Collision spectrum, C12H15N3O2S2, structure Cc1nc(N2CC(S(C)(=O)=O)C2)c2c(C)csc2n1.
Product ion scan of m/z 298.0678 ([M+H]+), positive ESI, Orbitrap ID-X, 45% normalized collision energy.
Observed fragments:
204.0591,"100" C10H10N3S+
218.0749,"51" C11H12N3S+
192.0590,"25" C9H10N3S+
190.0434,"12" C9H8N3S+
203.0638,"12" C11H11N2S+
163.0325,"12" C8H7N2S+
234.0698,"9"
206.0748,"7" C10H12N3S+
298.0682,"7" C12H16N3O2S2+
150.0372,"4"
191.0640,"4" C10H11N2S+
165.0482,"4" C8H9N2S+
219.0827,"3" C11H13N3S+
189.0482,"3" C10H9N2S+
164.0403,"3" C8H8N2S+
178.0560,"3"
205.0669,"2"
177.0481,"2" C9H9N2S+
